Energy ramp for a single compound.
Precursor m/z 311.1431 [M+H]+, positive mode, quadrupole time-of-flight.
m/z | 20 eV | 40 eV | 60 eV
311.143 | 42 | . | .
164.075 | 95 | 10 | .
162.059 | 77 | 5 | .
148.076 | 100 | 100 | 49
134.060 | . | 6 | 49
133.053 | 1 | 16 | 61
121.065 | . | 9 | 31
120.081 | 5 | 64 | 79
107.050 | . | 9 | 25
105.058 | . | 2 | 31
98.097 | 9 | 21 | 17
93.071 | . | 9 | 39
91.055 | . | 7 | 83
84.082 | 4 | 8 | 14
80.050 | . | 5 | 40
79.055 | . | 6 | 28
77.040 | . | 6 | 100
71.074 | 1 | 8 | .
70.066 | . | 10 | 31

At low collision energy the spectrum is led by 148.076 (C9H10NO+); at high energy, 77.040 (C6H5+) takes over.
{"fragments": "164.075 C6H14NO2S+, 162.059 C6H12NO2S+, 148.076 C9H10NO+, 134.060 C8H8NO+, 133.053 C8H7NO+, 121.065 C8H9O+, 120.081 C8H10N+, 107.050 C7H7O+", "formula": "C15H22N2O3S", "smiles": "Cc1ccc2c(c1)OCCN2S(=O)(=O)CCN1CCCC1"}
